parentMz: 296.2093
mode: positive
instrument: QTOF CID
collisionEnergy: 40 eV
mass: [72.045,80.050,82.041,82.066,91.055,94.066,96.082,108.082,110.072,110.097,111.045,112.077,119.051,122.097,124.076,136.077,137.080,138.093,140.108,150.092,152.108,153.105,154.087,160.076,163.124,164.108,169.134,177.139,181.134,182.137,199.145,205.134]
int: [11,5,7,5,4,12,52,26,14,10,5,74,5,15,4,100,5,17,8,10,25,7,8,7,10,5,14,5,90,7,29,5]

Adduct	[M+H]+
Formula	C14H25N5O2
Name	2-{1-[(1-ethyl-1H-1,2,3-triazol-5-yl)methyl]-3-hydroxypiperidin-3-yl}-N,N-dimethylacetamide
Smiles	CCn1nncc1CN1CCCC(O)(CC(=O)N(C)C)C1
